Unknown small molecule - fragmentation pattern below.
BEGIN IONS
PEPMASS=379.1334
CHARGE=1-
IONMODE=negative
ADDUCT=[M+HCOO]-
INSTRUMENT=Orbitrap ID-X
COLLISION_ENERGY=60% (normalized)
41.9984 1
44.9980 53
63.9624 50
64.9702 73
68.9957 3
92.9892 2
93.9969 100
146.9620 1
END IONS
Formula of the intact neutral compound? C17H22N2O3S. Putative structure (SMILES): C1=CCCc2cc(C(=O)N3CCC(S(=O)(=O)NC)CC3)ccc21.
